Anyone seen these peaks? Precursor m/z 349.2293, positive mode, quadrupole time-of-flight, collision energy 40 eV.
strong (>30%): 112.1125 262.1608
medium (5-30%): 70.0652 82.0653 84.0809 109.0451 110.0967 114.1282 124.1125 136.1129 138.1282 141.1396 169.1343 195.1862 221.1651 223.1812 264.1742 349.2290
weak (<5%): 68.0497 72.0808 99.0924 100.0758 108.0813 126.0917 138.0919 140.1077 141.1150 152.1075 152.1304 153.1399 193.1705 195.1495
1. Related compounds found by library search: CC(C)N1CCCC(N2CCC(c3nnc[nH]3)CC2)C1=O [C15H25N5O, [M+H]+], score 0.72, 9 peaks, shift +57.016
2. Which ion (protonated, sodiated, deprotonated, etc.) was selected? [M+H]+
3. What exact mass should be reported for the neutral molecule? 348.2213
4. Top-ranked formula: C20H29FN2O2
5. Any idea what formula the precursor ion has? C20H30FN2O2+
6. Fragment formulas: 262.1608 C16H21FNO+, 169.1343 C9H17N2O+, 114.1282 C7H16N+, 112.1125 C7H14N+, 109.0451 C7H6F+
7. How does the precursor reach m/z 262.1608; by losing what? C4H9NO
8. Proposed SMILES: CC(C)N1CCCC(N2CCC(OCc3ccccc3F)CC2)C1=O
